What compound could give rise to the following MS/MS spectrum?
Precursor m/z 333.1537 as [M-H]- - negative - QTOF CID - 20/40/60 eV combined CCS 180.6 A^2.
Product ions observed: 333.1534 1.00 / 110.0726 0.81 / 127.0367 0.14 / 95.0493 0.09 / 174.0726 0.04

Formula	C17H20F2N4O
Smiles	Cc1cn(C)nc1NC(=O)N1CCCC(c2ccc(F)c(F)c2)C1
